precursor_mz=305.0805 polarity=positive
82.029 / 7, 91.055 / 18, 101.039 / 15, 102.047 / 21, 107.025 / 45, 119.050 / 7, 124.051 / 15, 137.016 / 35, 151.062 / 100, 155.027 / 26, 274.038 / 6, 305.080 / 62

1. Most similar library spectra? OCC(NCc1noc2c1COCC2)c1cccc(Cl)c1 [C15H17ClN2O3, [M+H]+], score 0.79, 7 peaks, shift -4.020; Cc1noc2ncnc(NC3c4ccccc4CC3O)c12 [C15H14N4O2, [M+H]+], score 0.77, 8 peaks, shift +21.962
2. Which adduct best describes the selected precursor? [M+H]+
3. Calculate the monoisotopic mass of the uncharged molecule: 304.0727
4. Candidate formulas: C14H13ClN4O2 (+1.7 ppm), C7H15F3N6S2 (-6.4 ppm), C9H13FN6O3S (-7.1 ppm); 70 CHNOPSFCl formulas within 10 ppm
5. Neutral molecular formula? C14H13ClN4O2
6. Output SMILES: Cc1noc2ncnc(NC(CO)c3cccc(Cl)c3)c12
7. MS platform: Bruker timsTOF Pro 2
8. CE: 20/40/60 eV combined
9. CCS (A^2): 170.4
